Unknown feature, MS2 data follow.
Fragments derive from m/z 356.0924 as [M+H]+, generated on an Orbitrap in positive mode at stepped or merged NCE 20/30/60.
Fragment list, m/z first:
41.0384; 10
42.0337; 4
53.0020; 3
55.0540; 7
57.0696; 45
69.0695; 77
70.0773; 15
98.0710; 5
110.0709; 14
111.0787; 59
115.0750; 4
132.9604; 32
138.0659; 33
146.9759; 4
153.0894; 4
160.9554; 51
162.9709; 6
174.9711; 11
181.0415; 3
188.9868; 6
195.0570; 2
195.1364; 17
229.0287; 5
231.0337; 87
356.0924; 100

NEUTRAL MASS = 355.0854
PRECURSOR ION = C16H20Cl2N3O2+
FRAGMENTS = 231.0337 C11H13Cl2O+; 160.9554 C6H3Cl2O+; 111.0787 C5H9N3+; 69.0695 C5H9+; 57.0696 C4H9+
DIAGNOSTIC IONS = 57.0696 = butyl cation
FORMULA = C16H19Cl2N3O2
RDBE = 8
GROUPS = ketone, benzene ring, aryl chloride
NAME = 1-(2,4-dichlorophenoxy)-1-(3,5-dimethyl-1H-1,2,4-triazol-1-yl)-3,3-dimethyl-2-butanone
SMILES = Cc1nc(C)n(C(Oc2ccc(Cl)cc2Cl)C(=O)C(C)(C)C)n1
